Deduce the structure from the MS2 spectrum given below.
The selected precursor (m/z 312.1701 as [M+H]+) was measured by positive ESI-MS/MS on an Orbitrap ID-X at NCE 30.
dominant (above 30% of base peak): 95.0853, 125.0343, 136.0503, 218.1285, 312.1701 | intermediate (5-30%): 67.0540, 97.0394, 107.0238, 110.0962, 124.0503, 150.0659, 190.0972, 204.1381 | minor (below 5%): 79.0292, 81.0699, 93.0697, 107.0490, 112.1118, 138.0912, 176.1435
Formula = C18H21N3O2
Name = 2-[4-(2-PHENOXYETHYL)PIPERIDINE-1-CARBONYL]PYRAZINE
Smiles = O=C(c1cnccn1)N1CCC(CCOc2ccccc2)CC1
